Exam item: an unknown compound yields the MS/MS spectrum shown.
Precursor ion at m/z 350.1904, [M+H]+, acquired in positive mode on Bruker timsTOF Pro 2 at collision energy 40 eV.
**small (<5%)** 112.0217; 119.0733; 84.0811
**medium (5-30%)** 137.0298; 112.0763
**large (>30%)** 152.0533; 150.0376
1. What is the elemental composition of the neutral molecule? C18H27N3O2S
2. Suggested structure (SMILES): Cc1csc(C(NC(=O)C2CCN(C(=O)C(C)C)CC2)C2CC2)n1
